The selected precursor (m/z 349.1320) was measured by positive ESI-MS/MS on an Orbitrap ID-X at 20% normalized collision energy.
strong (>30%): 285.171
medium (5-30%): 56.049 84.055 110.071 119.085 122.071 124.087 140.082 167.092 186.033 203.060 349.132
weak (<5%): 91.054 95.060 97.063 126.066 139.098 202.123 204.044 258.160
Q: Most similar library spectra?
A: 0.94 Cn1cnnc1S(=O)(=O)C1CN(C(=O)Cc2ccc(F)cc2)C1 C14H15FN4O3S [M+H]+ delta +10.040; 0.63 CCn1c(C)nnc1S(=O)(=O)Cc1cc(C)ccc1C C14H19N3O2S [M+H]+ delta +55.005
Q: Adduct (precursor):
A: [M+H]+
Q: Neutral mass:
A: 348.1256
Q: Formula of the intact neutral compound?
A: C16H20N4O3S
Q: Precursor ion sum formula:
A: C16H21N4O3S+
Q: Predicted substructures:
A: amide; sulfone; benzene ring
Q: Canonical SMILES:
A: CCC(C(=O)N1CC(S(=O)(=O)c2nncn2C)C1)c1ccccc1
